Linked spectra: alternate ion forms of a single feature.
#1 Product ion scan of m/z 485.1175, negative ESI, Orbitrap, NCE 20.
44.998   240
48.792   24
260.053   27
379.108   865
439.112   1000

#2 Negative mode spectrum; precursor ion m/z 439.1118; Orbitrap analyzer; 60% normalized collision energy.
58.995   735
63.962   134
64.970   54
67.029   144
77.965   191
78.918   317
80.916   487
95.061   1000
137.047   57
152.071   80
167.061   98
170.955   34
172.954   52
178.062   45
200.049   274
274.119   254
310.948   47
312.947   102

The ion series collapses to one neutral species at 440.1193 from 485.1175 as [M+HCOO]-; 440.1191 from 439.1118 as [M-H]-.
1. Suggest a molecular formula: C18H24N4O5S2
2. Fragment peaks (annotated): from the [M+HCOO]- precursor, 439.112 C18H23N4O5S2-, 379.108 C16H19N4O5S-
3. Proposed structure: C1CN(S(=O)(=O)c2nn(CC)cc2C(=O)Nc2cc(OC)cc(OC)c2)CCS1
4. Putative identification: N-(3,5-DIMETHOXYPHENYL)-1-ETHYL-3-(THIOMORPHOLINE-4-SULFONYL)-1H-PYRAZOLE-4-CARBOXAMIDE
